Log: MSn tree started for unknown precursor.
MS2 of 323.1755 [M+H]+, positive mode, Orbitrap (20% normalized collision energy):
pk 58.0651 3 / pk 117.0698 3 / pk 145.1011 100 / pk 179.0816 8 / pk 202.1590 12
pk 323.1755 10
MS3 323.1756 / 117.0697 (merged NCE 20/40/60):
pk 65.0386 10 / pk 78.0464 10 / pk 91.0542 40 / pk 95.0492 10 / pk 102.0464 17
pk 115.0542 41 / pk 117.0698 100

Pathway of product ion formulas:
C20H23N2O2+, minus C11H14N2O2 gives C9H9+
1. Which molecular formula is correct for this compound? C20H22N2O2
2. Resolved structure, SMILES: Cc1ccccc1C1CC(N(C(=O)c2ncccc2O)C2CC2)C1
3. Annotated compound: N-cyclopropyl-3-hydroxy-N-[3-(2-methylphenyl)cyclobutyl]pyridine-2-carboxamide
